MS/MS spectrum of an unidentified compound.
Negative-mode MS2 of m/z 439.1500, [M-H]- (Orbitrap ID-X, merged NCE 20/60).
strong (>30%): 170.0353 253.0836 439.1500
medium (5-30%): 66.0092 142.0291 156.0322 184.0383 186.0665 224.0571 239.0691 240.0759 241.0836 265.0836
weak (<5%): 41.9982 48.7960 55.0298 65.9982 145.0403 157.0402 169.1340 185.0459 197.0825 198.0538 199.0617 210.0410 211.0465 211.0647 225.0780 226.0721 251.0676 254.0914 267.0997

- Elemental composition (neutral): C22H19F3N6O
- SMILES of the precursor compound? Cn1c(-c2n[nH]c(=O)c3ccccc23)nnc1N1CCC(c2ccc(C(F)(F)F)cc2)C1
